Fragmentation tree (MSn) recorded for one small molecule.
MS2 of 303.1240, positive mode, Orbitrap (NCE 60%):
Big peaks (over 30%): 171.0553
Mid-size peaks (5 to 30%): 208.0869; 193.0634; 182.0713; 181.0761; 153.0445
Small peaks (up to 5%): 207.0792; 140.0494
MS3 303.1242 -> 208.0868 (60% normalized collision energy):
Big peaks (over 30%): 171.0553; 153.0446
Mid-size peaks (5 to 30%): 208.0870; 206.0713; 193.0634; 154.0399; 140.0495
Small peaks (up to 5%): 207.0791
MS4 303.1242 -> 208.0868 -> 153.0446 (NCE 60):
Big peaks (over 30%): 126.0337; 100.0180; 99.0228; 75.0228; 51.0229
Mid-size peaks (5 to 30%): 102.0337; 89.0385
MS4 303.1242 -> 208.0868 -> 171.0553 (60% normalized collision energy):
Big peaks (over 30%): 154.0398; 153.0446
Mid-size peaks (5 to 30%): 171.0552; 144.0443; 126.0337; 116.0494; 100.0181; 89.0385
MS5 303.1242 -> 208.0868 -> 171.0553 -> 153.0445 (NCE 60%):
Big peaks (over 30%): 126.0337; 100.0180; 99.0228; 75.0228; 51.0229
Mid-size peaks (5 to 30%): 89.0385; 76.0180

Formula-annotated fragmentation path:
C18H15N4O+ -(C5H5NO)-> C13H10N3+ -(C3H5N)-> C10H5N2+
adduct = [M+H]+
formula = C18H14N4O
smiles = N#Cc1cc(N2CC(Oc3ccncc3)C2)nc2ccccc12
